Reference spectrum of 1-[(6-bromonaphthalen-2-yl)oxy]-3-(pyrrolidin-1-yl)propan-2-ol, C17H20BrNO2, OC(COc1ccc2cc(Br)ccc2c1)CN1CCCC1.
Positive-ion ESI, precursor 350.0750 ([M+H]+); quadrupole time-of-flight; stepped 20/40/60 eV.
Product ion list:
S, 30-100%: 84.081,110.097,128.108,350.076 | M, 5-30%: 70.065,96.081,112.112,128.063,181.065,182.073
